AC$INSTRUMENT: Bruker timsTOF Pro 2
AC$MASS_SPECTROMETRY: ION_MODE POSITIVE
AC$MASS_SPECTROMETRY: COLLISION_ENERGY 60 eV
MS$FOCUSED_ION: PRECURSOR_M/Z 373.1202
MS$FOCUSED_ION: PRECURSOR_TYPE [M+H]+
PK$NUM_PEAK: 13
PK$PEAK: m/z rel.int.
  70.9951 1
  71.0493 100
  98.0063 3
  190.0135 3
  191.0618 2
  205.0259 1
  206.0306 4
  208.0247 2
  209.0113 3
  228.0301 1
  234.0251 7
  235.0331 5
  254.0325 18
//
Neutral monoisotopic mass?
372.1119
Elemental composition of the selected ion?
C17H20F3N2O2S+
Formula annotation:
C17H19F3N2O2S
Structural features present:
aniline nitrogen, benzene ring, thiazole, trifluoromethyl
Assigned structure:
CCOc1ccc(C(F)(F)F)cc1NCc1csc(C2CCCO2)n1
